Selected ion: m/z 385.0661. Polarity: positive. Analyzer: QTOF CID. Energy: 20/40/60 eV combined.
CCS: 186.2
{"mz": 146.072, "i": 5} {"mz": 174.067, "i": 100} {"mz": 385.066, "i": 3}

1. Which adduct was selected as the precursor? [M+H]+
2. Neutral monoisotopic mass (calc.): 384.0586
3. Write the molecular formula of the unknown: C18H17BrN4O
4. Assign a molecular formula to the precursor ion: C18H18BrN4O+
5. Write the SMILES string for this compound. Cc1cc(C)n2ncc(C(=O)NC3CC3c3ccc(Br)cc3)c2n1
